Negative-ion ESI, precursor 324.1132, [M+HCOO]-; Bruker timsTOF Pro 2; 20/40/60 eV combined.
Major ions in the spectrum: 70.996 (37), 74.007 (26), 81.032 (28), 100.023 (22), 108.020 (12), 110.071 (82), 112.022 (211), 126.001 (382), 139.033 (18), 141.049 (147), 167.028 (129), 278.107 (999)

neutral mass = 279.1154
precursor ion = C13H18N5O3S-
fragments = 278.107 C12H16N5OS-; 167.028 C7H7N2OS-; 141.049 C6H9N2S-; 112.022 C5H6NS-; 110.071 C5H8N3-
neutral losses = CH2O2 (formic acid from the adduct) to 278.107
formula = C12H17N5OS
rdbe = 7
groups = urea; pyrazole; thiazole
smiles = CCn1cc(NC(=O)NCc2sc(C)nc2C)cn1
